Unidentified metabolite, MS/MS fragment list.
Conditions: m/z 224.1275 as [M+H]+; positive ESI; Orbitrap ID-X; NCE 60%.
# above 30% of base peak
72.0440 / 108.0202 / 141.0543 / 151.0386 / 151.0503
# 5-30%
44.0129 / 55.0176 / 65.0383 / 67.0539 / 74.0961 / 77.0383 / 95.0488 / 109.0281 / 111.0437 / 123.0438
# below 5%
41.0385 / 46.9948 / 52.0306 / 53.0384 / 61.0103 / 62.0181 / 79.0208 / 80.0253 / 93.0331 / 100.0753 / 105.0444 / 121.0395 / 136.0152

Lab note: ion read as [M+H]+, so M = 224.1275 - 1.0073 = 223.1202 Da.
There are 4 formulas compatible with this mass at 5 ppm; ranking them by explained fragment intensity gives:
C12H17NO3 -2.8 ppm, 88%
C10H19F2NS -1.8 ppm, 43%
C6H18N5O2P +1.8 ppm, 39%
C7H18ClN5O +1.1 ppm, 28%
m/z 72.0440 cannot arise from C10H19F2NS, but from C12H17NO3 it is readily C3H6NO+.
best_formula=C12H17NO3 ppm_error=-2.8 rdbe=5
So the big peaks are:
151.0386 C8H7O3+, loss of diethylamine (C4H11N)
123.0438 C7H7O2+, loss of C5H11NO
111.0437 C6H7O2+, loss of C6H11NO
108.0202 C6H4O2+, loss of C6H14NO
95.0488 C6H7O+, loss of C6H11NO2
72.0440 C3H6NO+, loss of C9H12O2
67.0539 C5H7+, loss of C7H11NO3
65.0383 C5H5+, loss of C7H13NO3
55.0176 C3H3O+, loss of C9H15NO2
Any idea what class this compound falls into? Benzenoids > Phenols > Methoxyphenols
Conclusion: Ethamivan, C12H17NO3, CCN(CC)C(=O)c1ccc(O)c(OC)c1.
